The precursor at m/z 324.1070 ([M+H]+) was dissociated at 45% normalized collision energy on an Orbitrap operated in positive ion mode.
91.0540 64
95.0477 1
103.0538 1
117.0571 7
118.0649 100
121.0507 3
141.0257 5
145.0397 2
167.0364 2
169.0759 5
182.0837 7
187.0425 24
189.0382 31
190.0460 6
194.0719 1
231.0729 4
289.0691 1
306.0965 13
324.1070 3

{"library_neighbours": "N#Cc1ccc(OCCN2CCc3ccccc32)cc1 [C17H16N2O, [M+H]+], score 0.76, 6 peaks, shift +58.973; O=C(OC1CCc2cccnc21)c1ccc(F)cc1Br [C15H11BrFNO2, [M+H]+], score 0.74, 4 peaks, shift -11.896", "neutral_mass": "323.0994", "candidate_formulas": "C8H20ClF2N5O2S (+0.9 ppm), C14H12F3N5O (+1.0 ppm), C7H20F2N5O3PS (+1.5 ppm), C10H14N9O2P (-3.4 ppm), C11H19ClFN5OS (+4.4 ppm); 24 CHNOPSFCl formulas within 5 ppm", "formula": "C14H12F3N5O", "fragments": "189.0382 C6H4F3N4+; 118.0649 C8H8N+; 91.0540 C7H7+", "smiles": "OC(CNc1ccc2nnc(C(F)(F)F)n2n1)c1ccccc1"}
